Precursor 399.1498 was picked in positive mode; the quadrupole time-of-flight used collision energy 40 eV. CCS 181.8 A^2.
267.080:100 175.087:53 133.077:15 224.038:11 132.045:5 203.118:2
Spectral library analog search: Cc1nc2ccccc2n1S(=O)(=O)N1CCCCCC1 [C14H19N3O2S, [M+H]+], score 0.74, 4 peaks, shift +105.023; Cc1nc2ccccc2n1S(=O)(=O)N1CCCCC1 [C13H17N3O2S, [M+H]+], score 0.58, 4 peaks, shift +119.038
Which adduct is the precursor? [M+H]+
Q: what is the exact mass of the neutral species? 398.1413
Top-ranked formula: C20H22N4O3S
Identify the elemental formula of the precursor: C20H23N4O3S+
Elucidated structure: Cc1nc2ccccc2n1CCNC(=O)c1ccc(N2CCCS2(=O)=O)cc1
